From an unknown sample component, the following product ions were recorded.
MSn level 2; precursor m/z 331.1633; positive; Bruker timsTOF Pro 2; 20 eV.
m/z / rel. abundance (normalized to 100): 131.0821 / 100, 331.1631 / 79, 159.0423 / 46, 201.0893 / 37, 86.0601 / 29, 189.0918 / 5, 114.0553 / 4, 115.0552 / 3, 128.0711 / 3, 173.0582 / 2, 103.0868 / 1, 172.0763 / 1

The [M+H]+ assignment implies a neutral mass of 331.1633 - 1.0073 = 330.1560 Da.
Candidates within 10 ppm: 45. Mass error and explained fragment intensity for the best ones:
C16H21F3N2O2 +1.5 ppm, 100%
C14H18N8O2 +2.3 ppm, 100%
C18H22N2O4 -5.9 ppm, 100%
Fragment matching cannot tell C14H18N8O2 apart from C16H21F3N2O2; the correct formula is C16H21F3N2O2 (+1.5 ppm, RDBE 6).
Sub-formulas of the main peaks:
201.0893 C11H12F3+, loss of C5H10N2O2
189.0918 C12H13O2+, loss of C4H9F3N2
159.0423 C8H6F3+, loss of C8H16N2O2
131.0821 C5H11N2O2+, loss of C11H11F3
128.0711 C6H10NO2+, loss of C10H12F3N
114.0553 C5H8NO2+, loss of C11H14F3N
86.0601 C4H8NO+, loss of C12H14F3NO
Give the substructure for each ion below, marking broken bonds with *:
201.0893 *C(CCC)c1cccc(C(F)(F)F)c1
159.0423 *C(*)c1cccc(C(F)(F)F)c1
131.0821 *NC(=O)C1CNCCO1
114.0553 *C(=O)C1CNCCO1
Answer: C16H21F3N2O2, CCCC(NC(=O)C1CNCCO1)c1cccc(C(F)(F)F)c1
Stereo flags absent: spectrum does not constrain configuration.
